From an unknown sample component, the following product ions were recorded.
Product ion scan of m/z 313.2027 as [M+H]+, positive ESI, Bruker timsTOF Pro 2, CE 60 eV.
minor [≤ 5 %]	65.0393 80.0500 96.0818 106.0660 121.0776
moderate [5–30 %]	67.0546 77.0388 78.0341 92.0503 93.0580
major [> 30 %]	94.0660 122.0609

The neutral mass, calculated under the [M+H]+ assumption, is 313.2027 - 1.0073 = 312.1954 Da.
21 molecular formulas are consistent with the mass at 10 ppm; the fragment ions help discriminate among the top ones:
C18H24N4O +1.3 ppm, 100%
C15H25FN4O2 -2.3 ppm, 100%
C16H29N2O2P -4.0 ppm, 100%
C17H29ClN2O -4.5 ppm, 100%
C15H28N4OS -9.5 ppm, 100%
Coverage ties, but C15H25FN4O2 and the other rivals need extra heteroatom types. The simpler C18H24N4O is right (+1.3 ppm; RDBE 9).
Assigned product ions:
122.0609 C7H8NO+, loss of C11H17N3
94.0660 C6H8N+, loss of C12H17N3O
93.0580 C6H7N+, loss of C12H18N3O
92.0503 C6H6N+, loss of C12H19N3O
80.0500 C5H6N+, loss of C13H19N3O
78.0341 C5H4N+, loss of C13H21N3O
77.0388 C6H5+, loss of C12H20N4O
67.0546 C5H7+, loss of C13H18N4O
65.0393 C5H5+, loss of C13H20N4O
Fragment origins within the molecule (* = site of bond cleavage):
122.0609 *C(=O)c1c(C)ccn1C
94.0660 *c1c(C)ccn1C
92.0503 *Cc1ccncc1
80.0500 *c1ccncc1
Structure: Cc1ccn(C)c1C(=O)NC1CCN(Cc2ccncc2)CC1 (C18H24N4O).
